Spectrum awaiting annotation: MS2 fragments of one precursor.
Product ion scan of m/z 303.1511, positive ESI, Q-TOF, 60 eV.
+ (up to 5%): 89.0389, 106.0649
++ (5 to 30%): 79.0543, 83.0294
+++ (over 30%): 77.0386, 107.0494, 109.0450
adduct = [M+H]+
formula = C17H19FN2O2
smiles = CCN(Cc1ccc(O)cc1)C(=O)NCc1ccc(F)cc1
name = 3-ethyl-1-[(4-fluorophenyl)methyl]-3-[(4-hydroxyphenyl)methyl]urea
